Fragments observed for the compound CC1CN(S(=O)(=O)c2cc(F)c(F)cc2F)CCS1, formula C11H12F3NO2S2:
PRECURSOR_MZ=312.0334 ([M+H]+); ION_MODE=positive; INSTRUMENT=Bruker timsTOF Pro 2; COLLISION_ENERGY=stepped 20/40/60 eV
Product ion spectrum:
	70.065, int 307
	88.022, int 1000
	101.042, int 312
	102.038, int 443
	116.053, int 831
	117.061, int 980
	131.010, int 392
	147.006, int 246
	194.973, int 505
	252.030, int 357
	254.976, int 197
	312.034, int 997
CCS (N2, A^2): 157.1
